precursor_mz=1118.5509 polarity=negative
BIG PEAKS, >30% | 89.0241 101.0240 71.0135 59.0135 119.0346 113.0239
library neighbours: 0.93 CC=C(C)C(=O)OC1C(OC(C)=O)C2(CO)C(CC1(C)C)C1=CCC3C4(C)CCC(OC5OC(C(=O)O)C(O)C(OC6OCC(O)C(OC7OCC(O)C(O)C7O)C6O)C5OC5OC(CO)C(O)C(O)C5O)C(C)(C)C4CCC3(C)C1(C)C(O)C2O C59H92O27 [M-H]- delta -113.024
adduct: [M]-
formula: C54H86O24
fragments: 119.0346 C4H7O4-, 101.0240 C4H5O3-, 89.0241 C3H5O3-, 71.0135 C3H3O2-, 59.0135 C2H3O2-
np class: Terpenoids; Triterpenoids; Oleanane triterpenoids
smiles: CC1(C)CCC2(C(=O)OC3OC(CO)C(O)C(O)C3O)CCC3(C)C(=CCC4C5(C)CCC(OC6OC(C(=O)O)C(OC7OC(CO)C(O)C(O)C7O)C(O)C6OC6OC(CO)C(O)C(O)C6O)C(C)(C)C5CCC43C)C2C1
instrument: Orbitrap ID-X
collision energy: NCE 20/30/60 merged
